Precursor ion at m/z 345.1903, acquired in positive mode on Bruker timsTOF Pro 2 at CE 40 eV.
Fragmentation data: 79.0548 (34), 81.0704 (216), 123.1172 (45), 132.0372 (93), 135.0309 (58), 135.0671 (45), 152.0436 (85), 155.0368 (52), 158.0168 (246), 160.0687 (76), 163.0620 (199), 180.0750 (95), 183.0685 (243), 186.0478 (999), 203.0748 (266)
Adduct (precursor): [M+H]+. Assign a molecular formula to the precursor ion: C16H24F3N4O+. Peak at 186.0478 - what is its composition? C7H6F2N3O+. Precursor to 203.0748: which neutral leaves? C9H15F. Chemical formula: C16H23F3N4O. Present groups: urea; pyrazole; trifluoromethyl. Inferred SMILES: CCn1ncc(NC(=O)NC2CCC3CCCC3C2)c1C(F)(F)F.
